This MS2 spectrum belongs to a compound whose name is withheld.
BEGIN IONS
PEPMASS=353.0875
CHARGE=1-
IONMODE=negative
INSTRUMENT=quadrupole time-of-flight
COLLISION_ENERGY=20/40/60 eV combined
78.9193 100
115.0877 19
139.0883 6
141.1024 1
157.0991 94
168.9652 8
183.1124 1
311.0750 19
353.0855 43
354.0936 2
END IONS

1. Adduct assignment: [M-H]-
2. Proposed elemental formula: C16H23BrN2O2
3. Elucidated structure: CC(=O)NC(C(=O)NC(C)Cc1ccc(Br)cc1)C(C)C
